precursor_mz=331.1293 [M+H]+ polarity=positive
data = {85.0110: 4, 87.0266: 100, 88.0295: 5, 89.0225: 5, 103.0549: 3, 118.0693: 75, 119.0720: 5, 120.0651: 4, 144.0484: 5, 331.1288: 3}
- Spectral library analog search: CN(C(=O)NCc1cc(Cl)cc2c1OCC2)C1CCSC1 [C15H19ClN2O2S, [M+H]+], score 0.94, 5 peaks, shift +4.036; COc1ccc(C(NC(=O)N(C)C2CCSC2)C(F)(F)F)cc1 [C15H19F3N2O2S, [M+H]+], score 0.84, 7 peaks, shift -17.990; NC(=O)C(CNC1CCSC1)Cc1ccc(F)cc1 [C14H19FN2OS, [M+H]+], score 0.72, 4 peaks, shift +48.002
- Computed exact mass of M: 330.1214
- Which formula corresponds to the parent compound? C15H20F2N2O2S
- Product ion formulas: 118.0693 C5H12NS+, 87.0266 C4H7S+, 85.0110 C4H5S+
- Best-matching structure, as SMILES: CN(C(=O)NCCc1ccccc1OC(F)F)C1CCSC1
- Instrument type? Bruker timsTOF Pro 2
- CE: stepped 20/40/60 eV
- Collision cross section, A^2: 169.3
